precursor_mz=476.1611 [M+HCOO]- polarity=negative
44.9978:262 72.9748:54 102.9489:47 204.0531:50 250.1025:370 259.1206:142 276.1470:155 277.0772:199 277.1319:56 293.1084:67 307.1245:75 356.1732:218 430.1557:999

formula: C20H25N5O4S
neutral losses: CH2O2 (formic acid from the adduct) to 430.1557
smiles: Cn1c(=O)c2c(SCC(=O)NCc3ccco3)nc(CC(C)(C)C)nc2n(C)c1=O
instrument: Orbitrap ID-X
collision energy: merged NCE 15/20/60
